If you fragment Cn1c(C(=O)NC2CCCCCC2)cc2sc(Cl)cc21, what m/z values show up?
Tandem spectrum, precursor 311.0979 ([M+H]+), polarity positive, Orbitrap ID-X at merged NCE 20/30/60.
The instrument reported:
55.0541;569 [C4H7+] 97.1010;347 [C7H13+] 137.0292;637 [C7H7NS+] 169.9825;138 [C7H5ClNS+] 171.9982;999 [C7H7ClNS+] 197.9774;557 [C8H5ClNOS+] 215.0040;115 [C8H8ClN2OS+] 311.0978;621 [C15H20ClN2OS+]
